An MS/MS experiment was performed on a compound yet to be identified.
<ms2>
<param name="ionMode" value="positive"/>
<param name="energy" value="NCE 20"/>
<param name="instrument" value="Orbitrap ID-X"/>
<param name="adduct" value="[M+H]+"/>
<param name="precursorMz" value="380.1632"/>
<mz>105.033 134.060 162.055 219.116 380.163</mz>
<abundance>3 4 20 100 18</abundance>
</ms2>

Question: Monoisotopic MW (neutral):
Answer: 379.1566
Question: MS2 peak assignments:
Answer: 219.116 C9H19N2O2S+, 162.055 C9H8NO2+, 134.060 C8H8NO+
Question: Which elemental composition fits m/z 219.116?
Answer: C9H19N2O2S+
Question: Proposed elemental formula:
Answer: C18H25N3O4S
Question: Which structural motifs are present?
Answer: amide; sulfone; tertiary amine; benzene ring; piperazine
Question: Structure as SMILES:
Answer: O=C(NCC(=O)N1CCN(C2CCS(=O)(=O)CC2)CC1)c1ccccc1
